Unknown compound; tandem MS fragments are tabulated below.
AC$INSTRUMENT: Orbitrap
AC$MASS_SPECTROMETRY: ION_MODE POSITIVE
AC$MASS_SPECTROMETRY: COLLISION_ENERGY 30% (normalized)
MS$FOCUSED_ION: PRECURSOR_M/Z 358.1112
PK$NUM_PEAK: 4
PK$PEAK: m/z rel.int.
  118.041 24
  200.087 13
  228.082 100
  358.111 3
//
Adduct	[M+H]+
Formula	C19H17ClFN3O
Groups	amide, benzene ring, pyrazole, aryl fluoride, aryl chloride
Smiles	Cc1nn(Cc2ccc(C(=O)Nc3ccccc3F)cc2)c(C)c1Cl
Name	4-[(4-chloro-3,5-dimethyl-1H-pyrazol-1-yl)methyl]-N-(2-fluorophenyl)benzamide
